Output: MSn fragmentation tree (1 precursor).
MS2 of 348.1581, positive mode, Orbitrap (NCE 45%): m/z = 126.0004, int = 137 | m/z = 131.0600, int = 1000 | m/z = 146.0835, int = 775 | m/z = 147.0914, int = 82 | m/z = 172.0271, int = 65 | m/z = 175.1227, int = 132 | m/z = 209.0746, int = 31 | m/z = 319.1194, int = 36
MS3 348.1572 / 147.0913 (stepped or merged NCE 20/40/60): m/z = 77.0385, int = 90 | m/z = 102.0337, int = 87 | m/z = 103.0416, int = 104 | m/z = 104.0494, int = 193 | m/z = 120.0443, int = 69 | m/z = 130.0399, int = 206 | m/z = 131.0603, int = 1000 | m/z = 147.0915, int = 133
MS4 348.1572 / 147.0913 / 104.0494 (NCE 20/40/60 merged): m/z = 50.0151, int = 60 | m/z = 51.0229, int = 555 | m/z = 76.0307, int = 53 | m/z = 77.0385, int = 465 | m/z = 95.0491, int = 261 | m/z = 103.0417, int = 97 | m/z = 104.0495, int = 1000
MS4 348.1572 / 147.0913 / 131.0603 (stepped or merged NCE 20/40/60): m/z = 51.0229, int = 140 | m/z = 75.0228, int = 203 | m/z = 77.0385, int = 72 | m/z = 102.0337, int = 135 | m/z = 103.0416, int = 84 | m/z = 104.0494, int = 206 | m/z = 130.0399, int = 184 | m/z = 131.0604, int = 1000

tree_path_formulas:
C17H23ClN5O+, minus C8H12ClN3O gives C9H11N2+, minus C2H5N gives C7H6N+
C17H23ClN5O+, minus C8H12ClN3O gives C9H11N2+, minus CH4 gives C8H7N2+
ADDUCT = [M+H]+
FORMULA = C17H22ClN5O
SMILES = CCN(CC)c1ccc(C=NNC(=O)c2c(Cl)c(C)nn2C)cc1
NAME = 4-chloro-N'-[4-(diethylamino)benzylidene]-1,3-dimethyl-1H-pyrazole-5-carbohydrazide
